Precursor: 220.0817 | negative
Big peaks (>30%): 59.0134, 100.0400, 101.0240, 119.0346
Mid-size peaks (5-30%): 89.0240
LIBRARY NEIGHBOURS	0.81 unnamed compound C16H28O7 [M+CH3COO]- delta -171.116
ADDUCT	[M-H]-
FORMULA	C8H15NO6
NP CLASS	Carbohydrates > Aminosugars and aminoglycosides
SMILES	OCC1OC(O)C(NC(C)=O)C(O)C1O
INSTRUMENT	Orbitrap ID-X
COLLISION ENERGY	merged NCE 15/20/60
